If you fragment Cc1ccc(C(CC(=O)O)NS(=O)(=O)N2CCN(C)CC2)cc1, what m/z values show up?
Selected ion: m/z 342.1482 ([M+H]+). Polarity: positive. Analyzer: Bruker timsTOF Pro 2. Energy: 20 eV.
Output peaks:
93.0704 (21, C7H9+), 99.0922 (60, C5H11N2+), 101.1079 (999, C5H13N2+), 121.0653 (546, C8H9O+), 163.0540 (940), 163.0750 (203, C10H11O2+), 180.0807 (83), 342.1499 (25, C15H24N3O4S+)
Ion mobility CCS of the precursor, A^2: 180.2
